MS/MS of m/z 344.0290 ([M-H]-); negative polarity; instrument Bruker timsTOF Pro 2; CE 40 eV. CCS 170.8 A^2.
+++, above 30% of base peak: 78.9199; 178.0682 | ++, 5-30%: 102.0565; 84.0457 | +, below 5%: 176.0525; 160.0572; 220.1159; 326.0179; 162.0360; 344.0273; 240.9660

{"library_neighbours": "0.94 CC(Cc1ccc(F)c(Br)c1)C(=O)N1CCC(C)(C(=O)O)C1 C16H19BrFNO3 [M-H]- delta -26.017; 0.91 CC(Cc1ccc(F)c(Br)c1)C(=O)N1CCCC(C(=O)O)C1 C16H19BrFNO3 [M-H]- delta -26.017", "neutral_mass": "345.0376", "formula": "C14H17BrFNO3", "groups": "carboxylic acid; amide; benzene ring; aryl fluoride; aryl bromide", "smiles": "C(CNC(=O)C(C)Cc1ccc(F)c(Br)c1)CC(=O)O", "name": "4-{2-[(3-bromo-4-fluorophenyl)methyl]propanamido}butanoic acid"}
